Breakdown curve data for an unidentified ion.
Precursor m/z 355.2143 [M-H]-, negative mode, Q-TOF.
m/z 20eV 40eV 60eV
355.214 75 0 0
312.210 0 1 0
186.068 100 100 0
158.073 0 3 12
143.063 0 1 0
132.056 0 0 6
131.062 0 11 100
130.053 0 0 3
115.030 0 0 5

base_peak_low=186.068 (C10H8N3O-); base_peak_high=131.062 (C8H7N2-)
- Formula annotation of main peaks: 186.068 C10H8N3O-; 158.073 C9H8N3-; 131.062 C8H7N2-
- Predicted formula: C20H28N4O2
- Proposed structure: Cc1cccc2[nH]c(CNC(=O)N3CCCC(C4CCCCO4)C3)nc12
- Compound: N-[(4-methyl-1H-1,3-benzodiazol-2-yl)methyl]-3-(oxan-2-yl)piperidine-1-carboxamide
